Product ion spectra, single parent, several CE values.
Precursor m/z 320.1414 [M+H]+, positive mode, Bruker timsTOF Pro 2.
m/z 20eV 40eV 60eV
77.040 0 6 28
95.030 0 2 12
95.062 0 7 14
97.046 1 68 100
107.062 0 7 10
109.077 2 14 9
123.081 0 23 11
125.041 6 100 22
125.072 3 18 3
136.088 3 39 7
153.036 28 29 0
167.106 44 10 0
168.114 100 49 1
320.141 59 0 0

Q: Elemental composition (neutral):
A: C16H18FN3O3
Q: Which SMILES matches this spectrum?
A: Cn1cc(C2CN(C(C(=O)O)c3ccc(F)cc3)CCO2)cn1
